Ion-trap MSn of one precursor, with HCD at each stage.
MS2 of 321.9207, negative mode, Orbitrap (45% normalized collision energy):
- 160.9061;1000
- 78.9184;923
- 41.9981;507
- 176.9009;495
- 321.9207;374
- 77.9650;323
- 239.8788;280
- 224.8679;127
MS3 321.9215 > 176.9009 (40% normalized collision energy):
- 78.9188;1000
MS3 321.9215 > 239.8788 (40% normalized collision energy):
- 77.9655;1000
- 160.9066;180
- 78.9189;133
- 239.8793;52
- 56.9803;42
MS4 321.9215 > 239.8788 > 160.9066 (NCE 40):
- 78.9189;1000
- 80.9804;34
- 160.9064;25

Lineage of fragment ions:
C9H9BrNO3S2- -(C5H6O)-> C4H3BrNO2S2- -(HNO2S)-> C4H2BrS-
Adduct: [M-H]-. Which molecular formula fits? C9H10BrNO3S2. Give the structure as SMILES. CC1(C(=O)NS(=O)(=O)c2cc(Br)cs2)CC1.
